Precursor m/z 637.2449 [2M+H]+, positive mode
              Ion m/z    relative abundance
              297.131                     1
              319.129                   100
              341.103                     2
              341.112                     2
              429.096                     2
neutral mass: 318.1191
formula: C14H17F3N2O3
instrument: Bruker timsTOF Pro 2
collision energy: 20 eV
